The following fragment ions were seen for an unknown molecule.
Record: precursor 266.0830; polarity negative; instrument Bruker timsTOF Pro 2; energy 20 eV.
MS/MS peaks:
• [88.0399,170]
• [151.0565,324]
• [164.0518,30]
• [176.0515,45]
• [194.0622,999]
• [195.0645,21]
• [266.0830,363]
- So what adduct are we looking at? [M-H]-
- Molecule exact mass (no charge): 267.0907
- Proposed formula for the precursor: C13H13FNO4-
- Which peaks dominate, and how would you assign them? 194.0622 C10H9FNO2-, 176.0515 C10H7FNO-, 164.0518 C9H7FNO-, 151.0565 C9H8FO-, 88.0399 C3H6NO2-
- m/z 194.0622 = C10H9FNO2-
- Single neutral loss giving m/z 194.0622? C3H4O2
- MolecularFormula: C13H14FNO4
- Sum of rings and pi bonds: 7
- Functional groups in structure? carboxylic acid, amide, benzene ring, aryl fluoride
- Enter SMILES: O=C(O)CCNC(=O)C1COc2ccc(F)cc2C1
